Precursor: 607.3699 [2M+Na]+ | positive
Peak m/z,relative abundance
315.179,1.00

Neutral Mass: 292.1899
Formula: C15H24N4O2
Instrument: Bruker timsTOF Pro 2
Collision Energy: 40 eV
Ccs: 235.0
